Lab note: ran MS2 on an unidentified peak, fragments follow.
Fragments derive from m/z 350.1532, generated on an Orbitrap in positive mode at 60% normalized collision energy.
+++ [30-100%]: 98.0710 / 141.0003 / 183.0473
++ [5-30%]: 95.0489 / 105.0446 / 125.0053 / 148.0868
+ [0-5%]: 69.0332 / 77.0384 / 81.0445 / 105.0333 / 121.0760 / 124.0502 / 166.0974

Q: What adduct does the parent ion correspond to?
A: [M+H]+
Q: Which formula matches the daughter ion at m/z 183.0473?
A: C9H11O2S+
Q: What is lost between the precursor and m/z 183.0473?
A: C8H13N3O
Q: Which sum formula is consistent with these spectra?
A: C17H23N3O3S
Q: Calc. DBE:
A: 8
Q: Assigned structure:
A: CC(C)n1nc(C)cc1NC(=O)CCCS(=O)(=O)c1ccccc1
